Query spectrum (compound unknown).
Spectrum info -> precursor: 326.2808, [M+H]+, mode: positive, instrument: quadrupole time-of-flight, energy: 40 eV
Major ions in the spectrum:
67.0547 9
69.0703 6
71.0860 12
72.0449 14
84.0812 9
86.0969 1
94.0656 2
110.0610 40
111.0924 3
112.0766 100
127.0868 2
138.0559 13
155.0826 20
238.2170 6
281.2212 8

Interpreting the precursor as [M+H]+ gives M = 326.2808 - 1.0073, i.e. 325.2735 Da.
Within 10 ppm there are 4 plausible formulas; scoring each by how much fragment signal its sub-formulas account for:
C18H35N3O2 +1.8 ppm, 92%
C11H32FN9O +6.6 ppm, 11%
C13H33F2N7 -9.3 ppm, 8%
C16H34F3N3 +9.3 ppm, 8%
Evidence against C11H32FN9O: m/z 155.0826 is matched only by C7H11N2O2+ from C18H35N3O2.
The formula C18H35N3O2 best accounts for the observed fragments, at +1.8 ppm and RDBE 3.
Here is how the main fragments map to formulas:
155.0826 C7H11N2O2+, loss of C11H25N
138.0559 C7H8NO2+, loss of C11H28N2
112.0766 C6H10NO+, loss of C12H26N2O
110.0610 C6H8NO+, loss of C12H28N2O
84.0812 C5H10N+, loss of C13H26N2O2; tetrahydropyridinium (piperidine type)
72.0449 C3H6NO+, loss of C15H30N2O
71.0860 C5H11+, loss of C13H25N3O2
69.0703 C5H9+, loss of C13H27N3O2
67.0547 C5H7+, loss of C13H29N3O2
Spectrum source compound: O=C(NC(CC(C)C)C(C)(C)C)C1CCN(C(=O)N(C)C)CC1, C18H35N3O2.
